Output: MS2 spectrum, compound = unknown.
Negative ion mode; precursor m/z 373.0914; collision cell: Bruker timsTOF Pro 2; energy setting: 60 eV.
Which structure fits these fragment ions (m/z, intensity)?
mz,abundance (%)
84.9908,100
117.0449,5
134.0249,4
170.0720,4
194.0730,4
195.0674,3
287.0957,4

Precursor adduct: [M-H]-
What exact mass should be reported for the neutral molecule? 374.0991
m/z 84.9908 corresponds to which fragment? CF3O-
Neutral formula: C18H13F3N4O2
Double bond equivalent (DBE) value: 13
functional_groups: amide, aniline nitrogen, benzene ring, pyrimidine, trifluoromethyl
Q: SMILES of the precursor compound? c1c(NC(=O)c2ccc(Nc3ncccn3)cc2)cccc1OC(F)(F)F
